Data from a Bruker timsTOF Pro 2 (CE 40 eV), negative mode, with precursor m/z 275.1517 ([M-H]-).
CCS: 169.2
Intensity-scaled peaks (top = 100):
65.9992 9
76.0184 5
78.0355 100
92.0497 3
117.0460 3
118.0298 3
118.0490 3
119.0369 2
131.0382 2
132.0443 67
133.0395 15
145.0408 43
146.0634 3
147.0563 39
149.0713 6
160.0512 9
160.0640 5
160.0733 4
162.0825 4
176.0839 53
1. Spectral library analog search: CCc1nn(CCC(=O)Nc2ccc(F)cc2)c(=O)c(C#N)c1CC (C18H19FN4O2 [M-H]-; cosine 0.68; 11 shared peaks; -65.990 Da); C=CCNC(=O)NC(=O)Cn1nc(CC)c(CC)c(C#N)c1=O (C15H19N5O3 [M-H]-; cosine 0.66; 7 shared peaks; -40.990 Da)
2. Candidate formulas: C14H20N4O2 (+1.3 ppm), C9H21ClN8 (+4.4 ppm), C13H25ClN2O2 (-5.4 ppm), C13H24O6 (+6.1 ppm); 8 CHNOPSFCl formulas within 10 ppm
3. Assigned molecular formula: C14H20N4O2
4. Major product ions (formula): 176.0839 C9H10N3O-; 147.0563 C8H7N2O-; 145.0408 C8H5N2O-; 133.0395 C7H5N2O-; 132.0443 C8H6NO-
5. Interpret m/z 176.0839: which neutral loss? C5H9NO
6. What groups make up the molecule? amide; nitrile
7. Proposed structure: CCc1nn(CCCNC(C)=O)c(=O)c(C#N)c1CC
